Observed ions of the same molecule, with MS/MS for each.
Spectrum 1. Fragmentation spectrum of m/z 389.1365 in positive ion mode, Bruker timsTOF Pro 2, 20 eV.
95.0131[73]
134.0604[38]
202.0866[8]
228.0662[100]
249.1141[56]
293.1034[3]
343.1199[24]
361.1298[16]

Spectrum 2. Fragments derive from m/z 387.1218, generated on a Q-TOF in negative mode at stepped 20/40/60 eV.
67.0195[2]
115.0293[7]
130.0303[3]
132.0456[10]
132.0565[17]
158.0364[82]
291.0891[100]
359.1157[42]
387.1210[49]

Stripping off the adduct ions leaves 388.1292 from 389.1365 as [M+H]+, 388.1291 from 387.1218 as [M-H]-.
Question: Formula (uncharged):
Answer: C20H16N6O3
Question: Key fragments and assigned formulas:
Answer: from the [M+H]+ precursor, 228.0662 C13H10NO3+; 202.0866 C12H12NO2+; 134.0604 C8H8NO+; 95.0131 C5H3O2+
Question: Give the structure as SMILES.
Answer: Cc1ccc(C(=O)Nc2cccc(-n3cnnn3)c2)cc1NC(=O)c1ccco1
